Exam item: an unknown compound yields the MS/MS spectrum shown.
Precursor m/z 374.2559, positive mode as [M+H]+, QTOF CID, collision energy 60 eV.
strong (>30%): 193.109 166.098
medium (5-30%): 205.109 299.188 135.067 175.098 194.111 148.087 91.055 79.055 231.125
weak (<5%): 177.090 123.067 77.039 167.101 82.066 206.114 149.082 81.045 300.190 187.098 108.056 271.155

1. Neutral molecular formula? C20H31N5O2
2. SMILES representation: CN(C)CC1CC(O)CN1c1cc(NCC2(C3=CCOCC3)CC2)ncn1
